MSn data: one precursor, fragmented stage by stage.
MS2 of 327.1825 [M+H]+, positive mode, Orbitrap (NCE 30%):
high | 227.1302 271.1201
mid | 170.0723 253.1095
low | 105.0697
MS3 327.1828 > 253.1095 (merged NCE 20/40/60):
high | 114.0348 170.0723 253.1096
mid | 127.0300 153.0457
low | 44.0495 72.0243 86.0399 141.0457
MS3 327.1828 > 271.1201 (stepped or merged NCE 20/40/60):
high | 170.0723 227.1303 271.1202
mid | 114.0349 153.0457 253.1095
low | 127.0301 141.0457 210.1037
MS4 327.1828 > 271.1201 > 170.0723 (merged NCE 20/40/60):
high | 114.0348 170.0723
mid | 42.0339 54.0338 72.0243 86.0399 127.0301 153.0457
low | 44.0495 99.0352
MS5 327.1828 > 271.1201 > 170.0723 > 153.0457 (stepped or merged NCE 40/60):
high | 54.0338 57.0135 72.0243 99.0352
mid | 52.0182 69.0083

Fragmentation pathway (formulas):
C15H24FN4O3+ -(C4H10O)-> C11H14FN4O2+
C15H24FN4O3+ -(C4H8)-> C11H16FN4O3+ -(C4H7NO2)-> C7H9FN3O+ -(H3N)-> C7H6FN2O+
Question: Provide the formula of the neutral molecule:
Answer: C15H23FN4O3
Question: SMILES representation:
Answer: Cc1nc(N(C)CC2CN(C(=O)OC(C)(C)C)C2)[nH]c(=O)c1F
